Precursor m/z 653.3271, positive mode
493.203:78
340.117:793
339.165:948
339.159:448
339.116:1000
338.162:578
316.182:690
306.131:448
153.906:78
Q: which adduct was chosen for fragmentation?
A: [2M+Na]+
Q: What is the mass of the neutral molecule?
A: 315.1695
Q: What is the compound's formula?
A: C16H21N5O2
Q: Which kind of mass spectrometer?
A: Bruker timsTOF Pro 2
Q: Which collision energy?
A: 40 eV
Q: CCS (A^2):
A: 245.6
